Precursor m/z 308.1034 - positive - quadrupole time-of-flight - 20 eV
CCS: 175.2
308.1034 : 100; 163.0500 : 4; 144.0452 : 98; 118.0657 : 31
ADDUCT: [M+H]+
NEUTRAL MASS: 307.0957
FORMULA: C17H13N3O3
FRAGMENTS: 163.0500 C8H7N2O2+, 144.0452 C9H6NO+, 118.0657 C8H8N+
GROUPS: amide; benzene ring; indole
SMILES: Cn1c(=O)oc2cc(NC(=O)c3ccc4cc[nH]c4c3)ccc21
